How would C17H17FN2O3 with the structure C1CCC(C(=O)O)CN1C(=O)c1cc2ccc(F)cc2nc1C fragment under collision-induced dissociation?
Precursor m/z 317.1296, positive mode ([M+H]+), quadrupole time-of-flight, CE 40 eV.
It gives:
**> 30 %** 160.0562 188.0513 190.0668
**5–30 %** 133.0454 162.0724 317.1306
Collision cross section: 169.4
